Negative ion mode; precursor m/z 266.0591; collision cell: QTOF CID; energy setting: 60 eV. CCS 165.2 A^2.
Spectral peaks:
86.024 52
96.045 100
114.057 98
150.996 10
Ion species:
[M-H]-
Neutral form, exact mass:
267.0662
Formula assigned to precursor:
C13H13ClNO3-
What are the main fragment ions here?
150.996 C8H4ClO-, 114.057 C5H8NO2-, 96.045 C5H6NO-, 86.024 C3H4NO2-
Composition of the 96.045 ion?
C5H6NO-
Which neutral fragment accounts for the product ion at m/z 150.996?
C5H9NO2
What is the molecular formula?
C13H14ClNO3
Ring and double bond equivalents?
7
Groups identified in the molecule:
carboxylic acid, amide, benzene ring, aryl chloride
Can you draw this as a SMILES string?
C1(NC(=O)Cc2ccccc2Cl)(C(=O)O)CCC1
